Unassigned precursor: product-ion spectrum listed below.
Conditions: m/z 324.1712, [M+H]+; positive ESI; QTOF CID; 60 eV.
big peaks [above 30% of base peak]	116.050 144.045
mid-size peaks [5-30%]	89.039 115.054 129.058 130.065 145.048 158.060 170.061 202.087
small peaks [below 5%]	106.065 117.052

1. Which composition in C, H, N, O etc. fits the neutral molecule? C19H21N3O2
2. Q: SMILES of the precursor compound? COCCn1cc(C(=O)NC(C)c2ccccn2)c2ccccc21
